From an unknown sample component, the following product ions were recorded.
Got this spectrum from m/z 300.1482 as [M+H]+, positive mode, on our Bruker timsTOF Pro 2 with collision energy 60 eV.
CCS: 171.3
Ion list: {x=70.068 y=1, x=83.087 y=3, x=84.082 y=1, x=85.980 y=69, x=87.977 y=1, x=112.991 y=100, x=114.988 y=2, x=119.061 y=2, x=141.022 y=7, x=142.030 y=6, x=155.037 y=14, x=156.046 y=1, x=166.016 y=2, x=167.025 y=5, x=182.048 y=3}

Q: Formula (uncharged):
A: C14H22ClN3O2
Q: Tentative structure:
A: c1(Cl)cnc(C(C)C)nc1C(=O)NC(CO)C(C)(C)C
